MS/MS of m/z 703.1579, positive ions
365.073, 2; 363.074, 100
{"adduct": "[2M+Na]+", "neutral_mass": "340.0841", "formula": "C13H16N4O5S", "precursor_ion": "C26H32N8NaO10S2+", "instrument": "Bruker timsTOF Pro 2", "collision_energy": "20 eV", "ccs": "256.7"}
